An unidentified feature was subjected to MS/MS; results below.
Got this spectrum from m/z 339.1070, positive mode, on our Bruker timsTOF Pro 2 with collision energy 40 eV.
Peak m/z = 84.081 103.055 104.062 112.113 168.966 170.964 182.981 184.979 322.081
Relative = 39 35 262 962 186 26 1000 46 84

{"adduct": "[M+H]+", "neutral_losses": "H3N (ammonia) to 322.081", "diagnostic_ions": "84.081 = tetrahydropyridinium (piperidine type)", "formula": "C16H23BrN2O", "rdbe": "6", "name": "1-[3-(1-aminoethyl)piperidin-1-yl]-3-(2-bromophenyl)propan-1-one", "smiles": "CC(N)C1CCCN(C(=O)CCc2ccccc2Br)C1"}
